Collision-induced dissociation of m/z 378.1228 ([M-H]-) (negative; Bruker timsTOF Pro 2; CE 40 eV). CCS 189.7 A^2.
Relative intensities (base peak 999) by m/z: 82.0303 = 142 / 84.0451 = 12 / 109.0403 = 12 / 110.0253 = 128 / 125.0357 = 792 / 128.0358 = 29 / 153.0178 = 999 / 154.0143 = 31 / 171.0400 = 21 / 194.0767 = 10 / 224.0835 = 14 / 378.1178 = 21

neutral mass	379.1299
precursor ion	C18H21ClN3O4-
fragments	125.0357 C5H5N2O2-, 110.0253 C5H4NO2-, 82.0303 C4H4NO-
formula	C18H22ClN3O4
rdbe	9
groups	amide, imide, urea, benzene ring, morpholine, aryl chloride
smiles	CC1(C)COC(c2cccc(Cl)c2)CN1C(=O)CN1CCC(=O)NC1=O
name	1-{2-[2-(3-chlorophenyl)-5,5-dimethylmorpholin-4-yl]-2-oxoethyl}-1,3-diazinane-2,4-dione
